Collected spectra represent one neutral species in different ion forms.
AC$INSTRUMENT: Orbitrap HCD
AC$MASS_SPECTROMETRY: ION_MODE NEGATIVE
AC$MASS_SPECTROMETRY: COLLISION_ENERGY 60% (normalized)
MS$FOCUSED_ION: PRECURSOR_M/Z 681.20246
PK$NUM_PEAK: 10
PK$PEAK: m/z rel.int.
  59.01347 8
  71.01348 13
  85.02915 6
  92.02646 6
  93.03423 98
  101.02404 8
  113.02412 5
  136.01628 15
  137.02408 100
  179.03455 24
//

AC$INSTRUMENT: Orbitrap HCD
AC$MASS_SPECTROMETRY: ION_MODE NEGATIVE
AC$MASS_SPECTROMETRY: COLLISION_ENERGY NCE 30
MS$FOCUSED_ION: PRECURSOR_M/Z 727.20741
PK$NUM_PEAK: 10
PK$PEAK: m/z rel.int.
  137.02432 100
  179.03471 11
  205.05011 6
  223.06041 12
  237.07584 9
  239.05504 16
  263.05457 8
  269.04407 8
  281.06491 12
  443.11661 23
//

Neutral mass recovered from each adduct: 682.2097 from 681.20246 as [M-H]-; 682.2092 from 727.20741 as [M+HCOO]-.
{"formula": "C31H38O17", "fragments": "from the [M+HCOO]- precursor, 443.11661 C19H23O12-, 281.06491 C13H13O7-, 239.05504 C11H11O6-, 223.06041 C11H11O5-, 137.02432 C7H5O3-", "class": "Hydroxycinnamic acids and derivatives", "name": "Tenuifoliside A", "smiles": "COc1cc(C=CC(=O)OC2C(O)C(CO)OC2(CO)OC2OC(COC(=O)c3ccc(O)cc3)C(O)C(O)C2O)cc(OC)c1OC", "main_genus": "Polygala"}
